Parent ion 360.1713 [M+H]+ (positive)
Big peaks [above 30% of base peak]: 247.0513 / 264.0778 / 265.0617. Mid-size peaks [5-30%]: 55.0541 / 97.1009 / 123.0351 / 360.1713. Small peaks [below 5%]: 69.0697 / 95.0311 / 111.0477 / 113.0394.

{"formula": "C19H22FN3O3", "smiles": "COc1cc(=O)n(-c2ccc(F)cc2)nc1C(=O)NC1CCCCCC1", "instrument": "Orbitrap ID-X", "collision_energy": "NCE 30"}
